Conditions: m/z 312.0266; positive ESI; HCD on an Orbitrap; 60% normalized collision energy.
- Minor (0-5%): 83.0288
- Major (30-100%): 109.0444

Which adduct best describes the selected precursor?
[M+H]+
Which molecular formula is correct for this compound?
C12H10FN3O2S2
Annotate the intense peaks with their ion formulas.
109.0444 C7H6F+
Key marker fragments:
109.0444 = fluorobenzyl
Unsaturation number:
9
Inferred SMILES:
O=C1OCCN1c1nnc(SCc2ccc(F)cc2)s1
